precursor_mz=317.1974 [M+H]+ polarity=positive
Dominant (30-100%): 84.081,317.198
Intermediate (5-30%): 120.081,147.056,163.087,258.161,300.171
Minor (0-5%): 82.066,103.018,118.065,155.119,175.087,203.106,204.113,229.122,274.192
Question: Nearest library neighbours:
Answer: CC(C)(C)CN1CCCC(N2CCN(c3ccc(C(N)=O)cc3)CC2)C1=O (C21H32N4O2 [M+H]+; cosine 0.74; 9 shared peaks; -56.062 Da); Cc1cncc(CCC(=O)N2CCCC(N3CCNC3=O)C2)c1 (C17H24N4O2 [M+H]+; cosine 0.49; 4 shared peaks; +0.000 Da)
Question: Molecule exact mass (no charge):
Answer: 316.1899
Question: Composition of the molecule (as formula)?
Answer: C17H24N4O2
Question: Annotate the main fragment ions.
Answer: 300.171 C17H22N3O2+, 258.161 C15H20N3O+, 175.087 C10H11N2O+, 163.087 C9H11N2O+, 147.056 C8H7N2O+, 120.081 C8H10N+, 84.081 C5H10N+, 82.066 C5H8N+
Question: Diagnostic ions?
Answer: 84.081 = tetrahydropyridinium (piperidine type)
Question: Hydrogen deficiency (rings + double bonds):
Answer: 8
Question: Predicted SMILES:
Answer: CN1CCCC(N2CCN(c3ccc(C(N)=O)cc3)CC2)C1=O
Question: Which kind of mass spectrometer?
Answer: Bruker timsTOF Pro 2
Question: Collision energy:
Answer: stepped 20/40/60 eV
Question: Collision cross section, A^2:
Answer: 182.3
